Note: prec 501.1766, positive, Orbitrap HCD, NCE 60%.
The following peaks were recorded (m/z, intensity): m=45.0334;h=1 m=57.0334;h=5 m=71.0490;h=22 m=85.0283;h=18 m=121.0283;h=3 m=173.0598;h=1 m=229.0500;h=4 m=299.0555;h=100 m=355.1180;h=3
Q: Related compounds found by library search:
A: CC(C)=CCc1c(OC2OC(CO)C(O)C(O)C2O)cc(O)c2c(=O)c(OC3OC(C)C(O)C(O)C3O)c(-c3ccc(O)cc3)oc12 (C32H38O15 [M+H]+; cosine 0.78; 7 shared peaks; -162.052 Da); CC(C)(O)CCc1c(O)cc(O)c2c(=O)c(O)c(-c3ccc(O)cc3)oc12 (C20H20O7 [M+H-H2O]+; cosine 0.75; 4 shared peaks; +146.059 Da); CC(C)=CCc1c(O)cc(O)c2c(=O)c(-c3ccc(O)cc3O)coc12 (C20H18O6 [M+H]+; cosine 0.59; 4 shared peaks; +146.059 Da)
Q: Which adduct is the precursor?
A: [M+H]+
Q: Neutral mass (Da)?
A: 500.1682
Q: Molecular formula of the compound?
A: C26H28O10
Q: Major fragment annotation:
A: 299.0555 C16H11O6+, 229.0500 C13H9O4+, 85.0283 C4H5O2+, 71.0490 C4H7O+, 57.0334 C3H5O+
Q: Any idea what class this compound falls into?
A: Phenylpropanoids and polyketides > Flavonoids
Q: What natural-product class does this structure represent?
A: Shikimates and Phenylpropanoids / Flavonoids / Flavonols
Q: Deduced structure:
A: CC(C)=CCc1c(O)cc(O)c2c(=O)c(OC3OC(C)C(O)C(O)C3O)c(-c3ccc(O)cc3)oc12
Q: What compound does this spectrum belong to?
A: Baohuoside II
Q: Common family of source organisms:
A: Berberidaceae
